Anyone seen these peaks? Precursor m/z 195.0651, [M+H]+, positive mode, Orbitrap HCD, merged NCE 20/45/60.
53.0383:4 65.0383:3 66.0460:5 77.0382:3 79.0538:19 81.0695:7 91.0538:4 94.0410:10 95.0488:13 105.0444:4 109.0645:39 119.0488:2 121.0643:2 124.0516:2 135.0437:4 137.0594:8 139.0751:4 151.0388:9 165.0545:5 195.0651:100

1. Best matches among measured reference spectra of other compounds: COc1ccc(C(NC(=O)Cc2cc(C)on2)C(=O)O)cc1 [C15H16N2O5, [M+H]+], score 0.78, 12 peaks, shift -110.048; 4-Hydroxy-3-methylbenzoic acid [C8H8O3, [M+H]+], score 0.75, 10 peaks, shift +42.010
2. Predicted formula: C10H10O4
3. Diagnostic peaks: 135.0437 = methylenedioxybenzyl or methoxybenzoyl, 91.0538 = benzyl/tropylium, 77.0382 = phenyl
4. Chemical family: Organoheterocyclic compounds / Isocoumarans
5. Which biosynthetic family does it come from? Polyketides / Cyclic polyketides / Phthalide derivatives
6. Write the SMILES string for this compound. COc1cc2c(c(OC)c1)C(=O)OC2
7. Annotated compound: 5,7-Dimethoxyphthalide
8. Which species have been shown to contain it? Helichrysum italicum
